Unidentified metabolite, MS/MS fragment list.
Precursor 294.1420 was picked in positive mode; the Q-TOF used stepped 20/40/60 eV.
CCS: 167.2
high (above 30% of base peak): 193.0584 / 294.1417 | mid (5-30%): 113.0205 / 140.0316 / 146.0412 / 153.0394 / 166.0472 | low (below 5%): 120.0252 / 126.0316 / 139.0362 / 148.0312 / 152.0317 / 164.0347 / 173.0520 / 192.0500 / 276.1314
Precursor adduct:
[M+H]+
For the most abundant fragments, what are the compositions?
276.1314 C15H16F2N3+, 193.0584 C10H7F2N2+, 113.0205 C6H3F2+
Neutral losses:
H2O (water) to 276.1314
What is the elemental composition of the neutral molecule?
C15H17F2N3O
Q: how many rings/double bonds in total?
8
Putative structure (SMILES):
OC1CCN(Cc2ccn(-c3ccc(F)cc3F)n2)CC1
